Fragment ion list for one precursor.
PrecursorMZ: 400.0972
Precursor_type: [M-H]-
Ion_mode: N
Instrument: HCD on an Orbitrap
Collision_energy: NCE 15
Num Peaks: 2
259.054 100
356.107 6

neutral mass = 401.1045
precursor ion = C19H18N3O5S-
fragments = 356.107 C18H18N3O3S-; 259.054 C13H11N2O2S-
formula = C19H19N3O5S
class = Amino acids, peptides, and analogues
groups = carboxylic acid; amide; lactam; thioether; benzene ring
smiles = Cc1onc(-c2ccccc2)c1C(=O)NC1C(=O)N2C1SC(C)(C)C2C(=O)O
name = oxacillin
